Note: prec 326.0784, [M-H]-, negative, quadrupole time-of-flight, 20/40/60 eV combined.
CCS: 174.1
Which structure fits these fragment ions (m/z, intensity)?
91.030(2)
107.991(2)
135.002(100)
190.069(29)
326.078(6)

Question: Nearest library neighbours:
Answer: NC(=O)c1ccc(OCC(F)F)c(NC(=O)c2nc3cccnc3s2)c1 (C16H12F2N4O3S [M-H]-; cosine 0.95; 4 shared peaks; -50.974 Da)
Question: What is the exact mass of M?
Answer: 327.0853
Question: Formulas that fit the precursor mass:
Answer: C16H19ClFNOS (-1.0 ppm), C14H15F2N3O2S (+1.1 ppm), C19H12F3NO (-4.3 ppm), C10H18ClN3O7 (+7.2 ppm), C9H13F4N7S (-9.9 ppm); 70 CHNOPSFCl formulas within 10 ppm
Question: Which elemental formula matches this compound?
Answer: C14H15F2N3O2S
Question: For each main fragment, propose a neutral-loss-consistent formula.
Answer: 135.002 C6H3N2S-
Question: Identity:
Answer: N-[(4,4-difluoro-1-hydroxycyclohexyl)methyl]-[1,3]thiazolo[5,4-b]pyridine-2-carboxamide
Question: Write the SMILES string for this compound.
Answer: O=C(NCC1(O)CCC(F)(F)CC1)c1nc2cccnc2s1
